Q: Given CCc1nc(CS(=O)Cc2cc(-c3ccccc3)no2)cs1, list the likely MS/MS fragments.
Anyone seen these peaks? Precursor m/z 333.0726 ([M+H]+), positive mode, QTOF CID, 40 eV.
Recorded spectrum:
strong (>30%): 126.038 [C6H8NS+] 127.045 [C6H9NS+]
medium (5-30%): 70.995
weak (<5%): 112.022 [C5H6NS+]
CCS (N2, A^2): 166.3
